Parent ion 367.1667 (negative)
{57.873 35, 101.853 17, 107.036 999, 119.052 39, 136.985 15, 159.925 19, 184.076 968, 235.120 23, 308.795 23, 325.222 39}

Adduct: [M-H]-
Formula: C21H24N2O4
Fragments: 184.076 C12H10NO-
Smiles: c1cc(NC(=O)C(C)NC(=O)C2CCOCC2)ccc1Oc1ccccc1
Instrument: Bruker timsTOF Pro 2
Collision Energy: 40 eV
Ccs: 221.1
